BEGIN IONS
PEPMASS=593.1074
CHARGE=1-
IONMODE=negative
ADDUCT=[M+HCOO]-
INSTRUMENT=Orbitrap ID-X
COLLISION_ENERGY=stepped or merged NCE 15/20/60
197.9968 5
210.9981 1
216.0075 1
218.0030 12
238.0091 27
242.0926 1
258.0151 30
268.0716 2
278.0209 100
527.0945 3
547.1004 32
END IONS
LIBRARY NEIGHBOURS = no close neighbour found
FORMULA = C23H16F8N4O3
PRECURSOR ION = C24H17F8N4O5-
FRAGMENTS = 547.1004 C23H15F8N4O3-; 527.0945 C23H14F7N4O3-
NEUTRAL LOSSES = CH2O2 (formic acid from the adduct) to 547.1004
SMILES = c1cnc(C(=O)NC)cc1Oc1ccc(NC(=O)Nc2cc(C(F)(C(F)(F)F)C(F)(F)F)ccc2F)cc1
NAME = APS6-45
